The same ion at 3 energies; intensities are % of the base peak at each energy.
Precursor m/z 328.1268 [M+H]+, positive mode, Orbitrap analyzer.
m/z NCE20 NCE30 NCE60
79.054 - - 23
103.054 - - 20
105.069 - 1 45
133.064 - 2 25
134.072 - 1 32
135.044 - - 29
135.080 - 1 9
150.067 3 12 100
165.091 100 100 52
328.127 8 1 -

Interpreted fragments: 165.091 C10H13O2+, 135.044 C8H7O2+, 133.064 C9H9O+, 105.069 C8H9+, 103.054 C8H7+, 79.054 C6H7+. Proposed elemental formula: C15H16F3N3O2. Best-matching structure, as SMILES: COc1ccc(CCNc2nccc(C(F)(F)F)n2)cc1OC. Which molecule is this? N-[2-(3,4-dimethoxyphenyl)ethyl]-4-(trifluoromethyl)pyrimidin-2-amine.
